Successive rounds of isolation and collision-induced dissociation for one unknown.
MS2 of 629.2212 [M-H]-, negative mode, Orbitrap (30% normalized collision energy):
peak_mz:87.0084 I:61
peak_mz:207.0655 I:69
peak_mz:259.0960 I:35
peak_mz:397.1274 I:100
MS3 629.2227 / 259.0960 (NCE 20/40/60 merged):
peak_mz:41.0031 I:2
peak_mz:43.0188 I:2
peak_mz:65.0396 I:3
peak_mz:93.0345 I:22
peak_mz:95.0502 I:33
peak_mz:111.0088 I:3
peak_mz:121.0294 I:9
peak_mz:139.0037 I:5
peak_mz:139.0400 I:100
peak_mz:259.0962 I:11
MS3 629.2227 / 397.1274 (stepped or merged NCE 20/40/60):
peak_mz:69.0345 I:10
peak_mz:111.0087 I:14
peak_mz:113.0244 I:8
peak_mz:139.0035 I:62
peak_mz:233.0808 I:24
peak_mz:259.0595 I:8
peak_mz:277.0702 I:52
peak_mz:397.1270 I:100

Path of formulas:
C32H37O13-, minus C17H22O9 gives C15H15O4-
C32H37O13-, minus C10H16O6 gives C22H21O7-
Formula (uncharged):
C32H38O13
Natural-product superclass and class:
Terpenoids; Monoterpenoids
Compound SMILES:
CC=C1C(OC2OC(CO)C(O)C(O)C2O)OC=C(C(=O)OCCc2ccc(O)cc2)C1CC(=O)OCCc1ccc(O)cc1
Family-level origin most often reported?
Oleaceae
